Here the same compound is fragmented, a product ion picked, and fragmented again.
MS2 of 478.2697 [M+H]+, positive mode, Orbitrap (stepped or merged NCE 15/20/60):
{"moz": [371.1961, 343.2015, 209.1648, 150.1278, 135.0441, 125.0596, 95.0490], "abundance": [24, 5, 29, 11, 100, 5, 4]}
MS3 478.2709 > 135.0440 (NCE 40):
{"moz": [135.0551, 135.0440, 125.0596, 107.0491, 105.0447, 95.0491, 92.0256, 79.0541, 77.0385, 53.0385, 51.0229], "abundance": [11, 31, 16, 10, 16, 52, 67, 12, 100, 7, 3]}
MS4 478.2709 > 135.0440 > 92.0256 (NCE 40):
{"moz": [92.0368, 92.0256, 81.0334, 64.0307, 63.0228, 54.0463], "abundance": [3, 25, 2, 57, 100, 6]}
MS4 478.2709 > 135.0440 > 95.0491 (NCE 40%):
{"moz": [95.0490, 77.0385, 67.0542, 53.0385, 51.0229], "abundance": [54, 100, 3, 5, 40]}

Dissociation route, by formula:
C28H36N3O4+ -(C20H29N3O2)-> C8H7O2+ -(C2H3O)-> C6H4O+
C28H36N3O4+ -(C20H29N3O2)-> C8H7O2+ -(C2O)-> C6H7O+
{"formula": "C28H35N3O4", "smiles": "COc1ccc(C(=O)N(C2CCCC2)C2(C(=O)NCc3ccccc3)CCN(C(C)=O)CC2)cc1", "name": "1-ACETYL-N-BENZYL-4-(N-CYCLOPENTYL4-METHOXYBENZAMIDO)PIPERIDINE-4-CARBOXAMIDE"}
